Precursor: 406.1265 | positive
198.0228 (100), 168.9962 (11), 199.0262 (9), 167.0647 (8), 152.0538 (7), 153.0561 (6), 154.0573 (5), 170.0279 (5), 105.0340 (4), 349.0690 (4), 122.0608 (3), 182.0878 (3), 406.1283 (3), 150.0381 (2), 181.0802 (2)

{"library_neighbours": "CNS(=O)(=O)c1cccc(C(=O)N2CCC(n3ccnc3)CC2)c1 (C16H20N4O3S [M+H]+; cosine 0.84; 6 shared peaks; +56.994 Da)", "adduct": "[M+H]+", "candidate_formulas": "C19H23N3O3S2 (+2.8 ppm), C11H19F4N7O3S (-3.5 ppm), C17H25FNO5PS (+4.2 ppm), C22H17ClFN5 (+8.8 ppm), C17H22F2NO6P (+9.7 ppm); 157 CHNOPSFCl formulas within 10 ppm", "formula": "C19H23N3O3S2", "fragments": "198.0228 C8H8NO3S+; 168.9962 C7H5O3S+; 167.0647 C8H11N2S+", "rdbe": "10", "smiles": "Cc1nc2c(s1)C(N(C)S(=O)(=O)c1cccc(C(=O)NC3CC3)c1)CCC2", "instrument": "Bruker timsTOF Pro 2", "collision_energy": "40 eV", "ccs": "188.1"}
